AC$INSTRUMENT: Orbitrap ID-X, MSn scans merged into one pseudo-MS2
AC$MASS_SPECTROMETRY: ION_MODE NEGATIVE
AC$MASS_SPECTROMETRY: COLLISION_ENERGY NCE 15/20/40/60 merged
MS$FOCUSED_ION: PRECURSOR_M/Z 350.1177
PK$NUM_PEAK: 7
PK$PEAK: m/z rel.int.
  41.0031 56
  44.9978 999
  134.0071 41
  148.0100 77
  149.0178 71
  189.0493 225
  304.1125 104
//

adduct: [M+HCOO]-
candidate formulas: C15H19N3O2S (-1.0 ppm), C13H13F2N7 (-1.8 ppm), C12H17F2N3O4 (+2.6 ppm), C10H22F3N3S2 (-4.0 ppm); 22 CHNOPSFCl formulas within 5 ppm
formula: C15H19N3O2S
fragments: 304.1125 C15H18N3O2S-, 189.0493 C10H9N2S-, 149.0178 C7H5N2S-, 148.0100 C7H4N2S-, 41.0031 C2HO-
neutral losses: CH2O2 (formic acid from the adduct) to 304.1125
smiles: COCCCNC(=O)C1CN(c2nc3ccccc3s2)C1
